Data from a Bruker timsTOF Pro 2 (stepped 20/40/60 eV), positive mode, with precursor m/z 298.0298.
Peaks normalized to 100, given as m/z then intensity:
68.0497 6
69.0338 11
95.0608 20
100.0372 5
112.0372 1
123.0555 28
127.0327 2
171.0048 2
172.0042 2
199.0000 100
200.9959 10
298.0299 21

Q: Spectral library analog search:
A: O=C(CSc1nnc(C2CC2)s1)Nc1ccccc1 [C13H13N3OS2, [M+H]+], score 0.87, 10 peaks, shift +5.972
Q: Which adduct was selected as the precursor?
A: [M+H]+
Q: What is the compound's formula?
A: C9H10F3N3OS2
Q: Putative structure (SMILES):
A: O=C(CSc1nnc(C2CC2)s1)NCC(F)(F)F
